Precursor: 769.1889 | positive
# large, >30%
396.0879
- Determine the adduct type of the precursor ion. [2M+Na]+
- Give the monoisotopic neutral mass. 373.0984
- Molecular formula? C19H19NO5S
- What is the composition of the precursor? C38H38N2NaO10S2+
- Instrument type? Bruker timsTOF Pro 2
- Energy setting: 40 eV
- CCS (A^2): 251.6
